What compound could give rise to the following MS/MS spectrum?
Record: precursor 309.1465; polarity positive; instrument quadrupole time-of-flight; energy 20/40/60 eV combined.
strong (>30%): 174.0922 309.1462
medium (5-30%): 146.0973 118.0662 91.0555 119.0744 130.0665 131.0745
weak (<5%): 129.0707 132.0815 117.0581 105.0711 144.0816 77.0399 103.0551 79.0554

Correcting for [M+H]+, the parent compound comes out at 309.1465 - 1.0073 = 308.1392 Da.
Mass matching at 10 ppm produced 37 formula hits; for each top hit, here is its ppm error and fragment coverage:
C13H17FN6O2 -1.6 ppm, 100%
C16H16N6O +2.2 ppm, 100%
C14H21N4O2P -3.2 ppm, 100%
C15H20N2O5 +6.5 ppm, 100%
The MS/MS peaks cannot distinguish C16H16N6O from C15H20N2O5. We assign C16H16N6O (+2.2 ppm error, RDBE 12).
Assign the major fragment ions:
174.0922 C11H12NO+, loss of C5H5N5
146.0973 C10H12N+, loss of C6H5N5O
119.0744 C8H9N+, loss of C8H8N5O
118.0662 C8H8N+, loss of C8H9N5O
91.0555 C7H7+, loss of C9H10N6O; benzyl/tropylium
Fragment-to-structure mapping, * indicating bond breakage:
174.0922 *Cc1cccc(N2CCCC2=O)c1
91.0555 *Cc1cccc(*)c1
The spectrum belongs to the C16H16N6O compound O=C1CCCN1c1cccc(CNc2ncnc3[nH]ncc23)c1.
